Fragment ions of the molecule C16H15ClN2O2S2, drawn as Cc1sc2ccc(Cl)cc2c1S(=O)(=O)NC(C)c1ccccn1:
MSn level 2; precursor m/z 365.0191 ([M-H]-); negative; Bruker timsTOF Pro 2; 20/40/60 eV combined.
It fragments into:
intense [> 30 %]: 119.0620 [C7H7N2-]; 180.9887 [C9H6ClS-]; 183.0231 [C7H7N2O2S-]; 365.0194 [C16H14ClN2O2S2-]
moderate [5–30 %]: 63.9636 [O2S-]; 301.0577
faint [≤ 5 %]: 78.0356 [C5H4N-]; 179.9799 [C9H5ClS-]; 244.9496 [C9H6ClO2S2-]
CCS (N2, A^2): 176.3
